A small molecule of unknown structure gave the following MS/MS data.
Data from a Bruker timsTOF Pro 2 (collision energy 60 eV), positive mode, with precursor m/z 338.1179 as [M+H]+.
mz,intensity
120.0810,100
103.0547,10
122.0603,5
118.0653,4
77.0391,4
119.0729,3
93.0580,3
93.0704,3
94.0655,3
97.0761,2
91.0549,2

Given [M+H]+, one obtains M = 338.1179 - 1.0073 = 337.1106 Da.
Entry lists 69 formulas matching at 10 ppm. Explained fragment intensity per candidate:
C16H15N7S -1.0 ppm, 100%
C10H14F3N7O3 -1.2 ppm, 100%
C17H21Cl2N3 -1.9 ppm, 100%
C15H19N3O4S +3.0 ppm, 100%
C18H16ClN5 +3.6 ppm, 100%
No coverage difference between C15H19N3O4S and C16H15N7S was observed; formula = C15H19N3O4S (+3.0 ppm, RDBE 8).
Reading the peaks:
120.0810 C8H10N+, loss of C7H10N2O4S
119.0729 C8H9N+, loss of C7H11N2O4S
118.0653 C8H8N+, loss of C7H12N2O4S
103.0547 C8H7+, loss of C7H13N3O4S
93.0580 C6H7N+, loss of C9H13N2O4S
77.0391 C6H5+, loss of C9H15N3O4S; phenyl
What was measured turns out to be Cc1nc(S(=O)(=O)Nc2ccc(C(C)CC(=O)O)cc2)cn1C, i.e. C15H19N3O4S.
